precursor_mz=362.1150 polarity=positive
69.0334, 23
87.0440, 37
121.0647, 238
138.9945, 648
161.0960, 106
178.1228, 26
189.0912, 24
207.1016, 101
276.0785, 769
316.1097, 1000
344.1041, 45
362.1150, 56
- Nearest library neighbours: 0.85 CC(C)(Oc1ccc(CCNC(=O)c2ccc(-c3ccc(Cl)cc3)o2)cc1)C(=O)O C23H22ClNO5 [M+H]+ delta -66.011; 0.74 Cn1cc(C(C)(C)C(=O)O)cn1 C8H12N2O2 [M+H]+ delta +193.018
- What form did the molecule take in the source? [M+H]+
- Formula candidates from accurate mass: C19H20ClNO4 (-1.0 ppm), C15H18F3N3O2S (+1.5 ppm), C18H12FN7O (-2.8 ppm); 48 CHNOPSFCl formulas within 5 ppm
- Predicted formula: C19H20ClNO4
- Assign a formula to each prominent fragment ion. 344.1041 C19H19ClNO3+, 316.1097 C18H19ClNO2+, 276.0785 C15H15ClNO2+, 207.1016 C12H15O3+, 161.0960 C11H13O+, 138.9945 C7H4ClO+, 121.0647 C8H9O+, 87.0440 C4H7O2+
- Assigned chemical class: Benzenoids > Benzene and substituted derivatives > Phenoxyacetic acid derivatives
- Give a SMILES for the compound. c1cc(OC(C)(C)C(=O)O)ccc1CCNC(=O)c1ccc(Cl)cc1
- State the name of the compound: bezafibrate
- MS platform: Orbitrap ID-X
- Collision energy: NCE 20
